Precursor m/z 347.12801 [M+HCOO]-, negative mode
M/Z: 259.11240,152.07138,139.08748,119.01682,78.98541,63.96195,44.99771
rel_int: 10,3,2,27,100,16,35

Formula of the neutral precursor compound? C13H22N2O4S
What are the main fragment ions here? 119.01682 C4H7O2S-, 78.98541 CH3O2S-, 63.96195 O2S-
Structure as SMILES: CC(=O)N1CCCCC1C(=O)NCC1(S(C)(=O)=O)CC1
Instrument: Orbitrap ID-X
CE: NCE 60
